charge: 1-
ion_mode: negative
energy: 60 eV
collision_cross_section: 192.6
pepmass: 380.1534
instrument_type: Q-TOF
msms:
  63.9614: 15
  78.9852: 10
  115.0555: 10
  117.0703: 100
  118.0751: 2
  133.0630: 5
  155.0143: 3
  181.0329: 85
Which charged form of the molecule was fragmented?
[M+HCOO]-
Formula:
C18H25NO3S
Which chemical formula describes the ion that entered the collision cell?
C19H26NO5S-
Note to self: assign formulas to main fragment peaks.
181.0329 C9H9O2S-; 117.0703 C9H9-; 63.9614 O2S-
Write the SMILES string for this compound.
CC1CCC(NC(=O)C2CCS(=O)(=O)c3ccccc32)CC1C
